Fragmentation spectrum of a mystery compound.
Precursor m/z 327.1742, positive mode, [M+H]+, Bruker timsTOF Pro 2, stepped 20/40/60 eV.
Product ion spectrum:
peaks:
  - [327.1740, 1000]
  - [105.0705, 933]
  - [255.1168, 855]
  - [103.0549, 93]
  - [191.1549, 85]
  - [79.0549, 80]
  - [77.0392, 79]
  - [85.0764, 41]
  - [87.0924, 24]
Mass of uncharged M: 326.1664. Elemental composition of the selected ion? C16H27N2O3S+. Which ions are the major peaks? 255.1168 C12H19N2O2S+, 105.0705 C8H9+, 103.0549 C8H7+, 79.0549 C6H7+, 77.0392 C6H5+. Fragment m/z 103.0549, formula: C8H7+. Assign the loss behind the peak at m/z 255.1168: C4H8O. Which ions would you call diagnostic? 77.0392 = phenyl. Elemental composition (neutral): C16H26N2O3S. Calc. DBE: 5. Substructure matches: alcohol; tertiary amine; sulfonamide; benzene ring; piperazine. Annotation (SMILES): CC(C)(CO)N1CCN(S(=O)(=O)CCc2ccccc2)CC1. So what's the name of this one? 2-methyl-2-[4-(2-phenylethanesulfonyl)piperazin-1-yl]propan-1-ol.
